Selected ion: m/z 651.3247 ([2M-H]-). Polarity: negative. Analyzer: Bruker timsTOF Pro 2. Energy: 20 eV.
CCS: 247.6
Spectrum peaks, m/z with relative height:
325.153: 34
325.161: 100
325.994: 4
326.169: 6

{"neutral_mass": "326.1664", "formula": "C16H26N2O3S"}
